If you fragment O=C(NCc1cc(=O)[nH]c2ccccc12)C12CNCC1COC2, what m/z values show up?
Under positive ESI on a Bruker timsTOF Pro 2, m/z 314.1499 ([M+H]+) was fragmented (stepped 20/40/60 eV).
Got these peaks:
intense [>30%]: 130.0657 [C9H8N+], 175.0872 [C10H11N2O+], 314.1506 [C17H20N3O3+]
moderate [5-30%]: 82.0659 [C5H8N+], 83.0498 [C5H7O+], 111.0446 [C6H7O2+], 112.0763 [C6H10NO+], 140.0710 [C7H10NO2+], 146.0606 [C9H8NO+], 158.0608 [C10H8NO+]
faint [<5%]: 187.0872 [C11H11N2O+], 271.1086 [C15H15N2O3+]
CCS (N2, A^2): 179.0
